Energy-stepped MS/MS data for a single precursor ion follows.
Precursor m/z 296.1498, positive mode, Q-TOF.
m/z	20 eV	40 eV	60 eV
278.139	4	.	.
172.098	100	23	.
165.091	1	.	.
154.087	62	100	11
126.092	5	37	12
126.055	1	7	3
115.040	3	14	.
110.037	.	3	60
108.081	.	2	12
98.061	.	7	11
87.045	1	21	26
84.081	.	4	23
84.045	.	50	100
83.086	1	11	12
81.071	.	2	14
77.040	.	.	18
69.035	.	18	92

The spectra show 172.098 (C8H14NO3+) as the strongest signal at low energy, with 84.045 (C4H6NO+) taking its place at high energy.
Ion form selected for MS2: [M+H]+
Interpreted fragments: 172.098 C8H14NO3+, 154.087 C8H12NO2+, 126.092 C7H12NO+, 115.040 C5H7O3+, 110.037 C6H6O2+, 108.081 C7H10N+, 98.061 C5H8NO+, 87.045 C4H7O2+
What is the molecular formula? C15H21NO5
Elucidated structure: COc1ccccc1OC(C)CNC(=O)C(C)CC(=O)O
Identity: 3-{[2-(2-methoxyphenoxy)propyl]carbamoyl}-3-methylpropanoic acid
